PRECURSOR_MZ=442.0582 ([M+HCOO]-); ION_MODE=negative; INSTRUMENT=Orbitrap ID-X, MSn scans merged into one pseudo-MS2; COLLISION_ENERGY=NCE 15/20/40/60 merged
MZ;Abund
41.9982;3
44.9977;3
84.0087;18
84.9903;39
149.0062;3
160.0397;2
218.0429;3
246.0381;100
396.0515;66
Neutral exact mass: 397.0596
Assign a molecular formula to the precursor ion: C19H15F3NO6S-
What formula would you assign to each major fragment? 396.0515 C18H13F3NO4S-; 246.0381 C16H8NS-; 84.9903 CF3O-; 84.0087 C3H2NO2-; 41.9982 CNO-
Q: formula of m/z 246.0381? C16H8NS-
What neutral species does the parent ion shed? CH2O2 (formic acid from the adduct) to 396.0515
What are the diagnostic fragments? 41.9982 = cyanate
What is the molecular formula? C18H14F3NO4S
double_bond_equivalents: 11
Which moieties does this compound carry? amide, alcohol, benzene ring, furan, thiophene, trifluoromethyl
Give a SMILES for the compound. O=C(NCC(O)c1ccc(-c2cccs2)o1)c1ccc(OC(F)(F)F)cc1
